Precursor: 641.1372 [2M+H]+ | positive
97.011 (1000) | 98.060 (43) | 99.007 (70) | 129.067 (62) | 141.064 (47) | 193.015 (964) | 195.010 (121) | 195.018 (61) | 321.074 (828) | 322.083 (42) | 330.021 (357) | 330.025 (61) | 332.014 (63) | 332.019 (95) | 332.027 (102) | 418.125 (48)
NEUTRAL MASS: 320.0653
FORMULA: C15H16N2O2S2
SMILES: c1cc(CNC(=O)C2CC2C(=O)NCc2ccsc2)cs1
INSTRUMENT: Bruker timsTOF Pro 2
COLLISION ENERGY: 20/40/60 eV combined
CCS: 234.6
